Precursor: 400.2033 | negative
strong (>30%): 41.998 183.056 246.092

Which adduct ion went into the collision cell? [M-H]-. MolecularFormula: C25H27N3O2. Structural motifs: amide, tertiary amine, benzene ring, pyridine, piperidine. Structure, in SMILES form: Cc1nc2ccccc2cc1C(=O)NC1CC2(CCN(C)CC2)Oc2ccccc21. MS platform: Orbitrap ID-X. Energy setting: NCE 60.
